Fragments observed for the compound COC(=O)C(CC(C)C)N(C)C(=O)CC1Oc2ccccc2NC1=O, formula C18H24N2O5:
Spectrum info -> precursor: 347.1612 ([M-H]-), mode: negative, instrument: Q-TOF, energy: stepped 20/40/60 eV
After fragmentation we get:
BIG PEAKS: 108.0458 [C6H6NO-], 118.0289, 144.0442, 271.1473 [C16H19N2O2-], 315.1366 [C17H19N2O4-] | MID-SIZE PEAKS: 102.0349 [C7H4N-], 103.0421, 134.0250 [C7H4NO2-], 168.1022, 172.0769, 176.0705, 180.1026, 188.0341, 214.1140, 214.1209, 258.1057 [C14H14N2O3-], 269.1331 [C16H17N2O2-]
Ion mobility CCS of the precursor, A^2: 195.8
